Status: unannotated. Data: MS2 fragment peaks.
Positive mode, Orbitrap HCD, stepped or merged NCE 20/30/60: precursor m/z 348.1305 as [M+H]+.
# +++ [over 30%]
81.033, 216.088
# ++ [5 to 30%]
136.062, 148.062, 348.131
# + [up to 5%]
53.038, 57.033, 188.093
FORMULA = C15H17N5O5
CLASS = Nucleosides, nucleotides, and analogues > Purine nucleosides
SMILES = OCC1OC(n2cnc3c(NCc4ccco4)ncnc32)C(O)C1O
NAME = Kinetin riboside
